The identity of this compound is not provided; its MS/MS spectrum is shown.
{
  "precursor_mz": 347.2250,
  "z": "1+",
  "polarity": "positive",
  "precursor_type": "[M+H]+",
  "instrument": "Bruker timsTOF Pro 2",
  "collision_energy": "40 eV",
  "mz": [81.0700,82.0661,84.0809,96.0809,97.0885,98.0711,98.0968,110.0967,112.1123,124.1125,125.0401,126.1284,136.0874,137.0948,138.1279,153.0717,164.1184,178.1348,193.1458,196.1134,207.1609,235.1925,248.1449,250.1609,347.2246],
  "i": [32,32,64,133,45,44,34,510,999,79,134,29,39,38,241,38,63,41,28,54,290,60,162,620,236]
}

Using [M+H]+, the arithmetic 347.2250 - 1.0073 gives 346.2177 Da for M.
10 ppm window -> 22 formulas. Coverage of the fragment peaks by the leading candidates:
C16H28F2N4O2 -0.9 ppm, 79%
C19H27FN4O +2.4 ppm, 100%
C11H26N10O3 -3.5 ppm, 94%
C22H26N4 +5.7 ppm, 95%
C12H24F2N10 +6.9 ppm, 79%
Chosen: C19H27FN4O. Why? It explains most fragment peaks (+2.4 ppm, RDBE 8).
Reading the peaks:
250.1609 C15H21FNO+, loss of C4H7N3
248.1449 C15H19FNO+, loss of C4H9N3
207.1609 C11H19N4+, loss of C8H9FO
138.1279 C9H16N+, loss of C10H12FN3O
125.0401 C7H6FO+, loss of C12H22N4
124.1125 C8H14N+, loss of C11H14FN3O
112.1123 C7H14N+, loss of C12H14FN3O
110.0967 C7H12N+, loss of C12H16FN3O
96.0809 C6H10N+, loss of C13H18FN3O
Parts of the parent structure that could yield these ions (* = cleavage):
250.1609 *CC1CCCN(CCCOc2ccc(F)cc2)C1
248.1449 *CC1CCCN(CCCOc2ccc(F)cc2)C1
207.1609 *CN1CCCC(Cn2nc(C)nc2C)C1
138.1279 *CCCN1CCCC(C*)C1
Assigned: 3-[(3,5-dimethyl-1H-1,2,4-triazol-1-yl)methyl]-1-[3-(4-fluorophenoxy)propyl]piperidine / C19H27FN4O / Cc1nc(C)n(CC2CCCN(CCCOc3ccc(F)cc3)C2)n1
